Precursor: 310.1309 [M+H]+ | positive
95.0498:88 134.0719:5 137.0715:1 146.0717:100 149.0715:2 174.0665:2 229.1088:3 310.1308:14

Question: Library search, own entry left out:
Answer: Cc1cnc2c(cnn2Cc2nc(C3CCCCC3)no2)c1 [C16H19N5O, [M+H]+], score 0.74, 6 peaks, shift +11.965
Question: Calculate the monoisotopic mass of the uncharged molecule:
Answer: 309.1226
Question: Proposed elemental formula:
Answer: C16H15N5O2
Question: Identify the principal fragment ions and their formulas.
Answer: 146.0717 C8H8N3+, 134.0719 C7H8N3+, 95.0498 C6H7O+
Question: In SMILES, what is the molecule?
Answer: Cc1cnc2c(cnn2Cc2nc(C(C)c3ccco3)no2)c1
Question: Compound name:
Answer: 3-[1-(furan-2-yl)ethyl]-5-({5-methyl-1H-pyrazolo[3,4-b]pyridin-1-yl}methyl)-1,2,4-oxadiazole
Question: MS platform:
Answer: Bruker timsTOF Pro 2
Question: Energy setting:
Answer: 20 eV
